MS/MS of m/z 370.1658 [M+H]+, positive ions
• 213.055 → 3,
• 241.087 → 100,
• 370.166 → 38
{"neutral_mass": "369.1576", "candidate_formulas": "C22H27NS2 (+0.1 ppm), C14H23N7O3S (+0.6 ppm), C12H25FN5O5P (+2.1 ppm), C21H23NO5 (+2.4 ppm); 66 CHNOPSFCl formulas within 10 ppm", "formula": "C21H23NO5", "smiles": "CCOc1ccccc1Oc1ccccc1C(=O)N1CCC(C(=O)O)CC1", "instrument": "Bruker timsTOF Pro 2", "collision_energy": "20 eV", "ccs": "187.4"}
